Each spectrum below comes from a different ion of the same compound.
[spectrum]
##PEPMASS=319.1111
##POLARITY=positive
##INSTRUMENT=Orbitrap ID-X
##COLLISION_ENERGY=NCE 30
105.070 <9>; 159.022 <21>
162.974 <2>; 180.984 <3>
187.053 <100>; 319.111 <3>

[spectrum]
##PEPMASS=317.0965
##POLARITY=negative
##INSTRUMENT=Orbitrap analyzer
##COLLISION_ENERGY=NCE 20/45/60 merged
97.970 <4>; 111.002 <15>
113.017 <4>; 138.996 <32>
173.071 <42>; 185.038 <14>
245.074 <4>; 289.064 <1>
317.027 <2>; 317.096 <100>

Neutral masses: 318.1038 from 319.1111 as [M+H]+; 318.1038 from 317.0965 as [M-H]-.
{"formula": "C16H18N2O3S", "fragments": "from the [M+H]+ precursor, 187.053 C7H11N2O2S+; 159.022 C5H7N2O2S+; 105.070 C8H9+", "smiles": "CCOC(=O)c1sc(NC(=O)CCc2ccccc2)nc1C"}
